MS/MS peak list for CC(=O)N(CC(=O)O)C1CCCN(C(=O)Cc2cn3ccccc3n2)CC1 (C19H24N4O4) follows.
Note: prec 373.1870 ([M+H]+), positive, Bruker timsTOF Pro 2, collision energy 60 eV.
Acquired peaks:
78.034   0.06 (C5H4N+), 98.097   0.07 (C6H12N+), 105.045   0.23, 131.061   1.00 (C8H7N2+), 159.056   0.25 (C9H7N2O+)
CCS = 185.2
